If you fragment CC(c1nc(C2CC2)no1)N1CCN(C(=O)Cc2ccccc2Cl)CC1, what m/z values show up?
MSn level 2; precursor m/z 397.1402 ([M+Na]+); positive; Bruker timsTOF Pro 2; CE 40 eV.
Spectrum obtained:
m/z (Th), RA
89.0369, 9.1
89.0388, 8.0
113.1068, 9.1
114.1126, 9.2
125.0152, 75.4
128.0495, 100.0
128.0580, 18.6
154.0282, 3.0
192.0040, 11.3
192.0114, 33.0
192.0146, 17.8
222.0680, 6.0
265.1165, 3.9
266.1112, 5.8
267.1142, 5.7
